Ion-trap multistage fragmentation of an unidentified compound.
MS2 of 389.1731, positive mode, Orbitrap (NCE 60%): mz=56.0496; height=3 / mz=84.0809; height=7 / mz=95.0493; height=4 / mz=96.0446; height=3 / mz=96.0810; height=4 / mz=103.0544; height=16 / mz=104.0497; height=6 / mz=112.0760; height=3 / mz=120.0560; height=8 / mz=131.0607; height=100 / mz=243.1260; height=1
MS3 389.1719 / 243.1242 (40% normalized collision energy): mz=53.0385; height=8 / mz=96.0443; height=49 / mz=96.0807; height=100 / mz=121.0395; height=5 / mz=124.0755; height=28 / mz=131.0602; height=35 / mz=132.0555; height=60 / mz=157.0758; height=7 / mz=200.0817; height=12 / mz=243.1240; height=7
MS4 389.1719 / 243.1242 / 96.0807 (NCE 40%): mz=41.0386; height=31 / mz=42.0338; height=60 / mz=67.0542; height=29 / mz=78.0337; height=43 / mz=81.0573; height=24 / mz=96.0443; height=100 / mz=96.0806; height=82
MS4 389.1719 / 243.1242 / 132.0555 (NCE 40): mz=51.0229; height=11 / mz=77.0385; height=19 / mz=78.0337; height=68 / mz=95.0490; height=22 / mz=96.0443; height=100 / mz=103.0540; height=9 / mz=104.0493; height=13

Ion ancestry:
C21H21N6O2+, minus C8H6N2O gives C13H15N4O+, minus C7H5N3O gives C6H10N+
C21H21N6O2+, minus C8H6N2O gives C13H15N4O+, minus C6H9NO gives C7H6N3+
{"adduct": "[M+H]+", "formula": "C21H20N6O2", "smiles": "n1(CC(=O)N2CCC(c3nc(-c4ccccn4)no3)CC2)ncc2ccccc21"}
